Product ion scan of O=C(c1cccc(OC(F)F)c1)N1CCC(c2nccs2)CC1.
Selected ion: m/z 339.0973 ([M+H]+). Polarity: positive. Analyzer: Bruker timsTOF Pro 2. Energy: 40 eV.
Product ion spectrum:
Abundant (over 30%):
171.026
Less abundant (5 to 30%):
95.030, 143.031 [C7H5F2O+]
Collision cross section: 172.7
